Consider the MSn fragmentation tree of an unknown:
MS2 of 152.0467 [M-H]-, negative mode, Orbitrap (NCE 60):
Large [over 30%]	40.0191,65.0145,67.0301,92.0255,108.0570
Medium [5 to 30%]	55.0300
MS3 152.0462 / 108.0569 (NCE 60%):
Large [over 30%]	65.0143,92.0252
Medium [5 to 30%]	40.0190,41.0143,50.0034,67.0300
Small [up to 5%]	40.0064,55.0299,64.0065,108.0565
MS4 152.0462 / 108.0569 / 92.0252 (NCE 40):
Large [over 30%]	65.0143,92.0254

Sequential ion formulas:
C6H6N3O2-, minus CO2 gives C5H6N3-, minus CH4 gives C4H2N3-
Formula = C6H7N3O2
Smiles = CNc1cnc(C(=O)O)cn1
